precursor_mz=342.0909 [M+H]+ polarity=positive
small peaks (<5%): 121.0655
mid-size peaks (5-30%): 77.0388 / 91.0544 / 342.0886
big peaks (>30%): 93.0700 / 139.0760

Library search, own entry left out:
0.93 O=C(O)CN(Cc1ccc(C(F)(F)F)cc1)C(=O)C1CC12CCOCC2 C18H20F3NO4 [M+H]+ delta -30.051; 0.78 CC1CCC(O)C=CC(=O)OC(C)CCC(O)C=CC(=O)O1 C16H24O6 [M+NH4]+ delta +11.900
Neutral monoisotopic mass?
341.0830
Which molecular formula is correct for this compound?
C16H17ClFNO4
List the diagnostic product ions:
91.0544 = benzyl/tropylium; 77.0388 = phenyl
Structure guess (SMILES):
c1(F)cc(C(NC(=O)C2CC23CCOCC3)C(=O)O)ccc1Cl
Which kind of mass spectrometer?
Bruker timsTOF Pro 2
Energy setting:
20 eV
CCS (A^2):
178.5
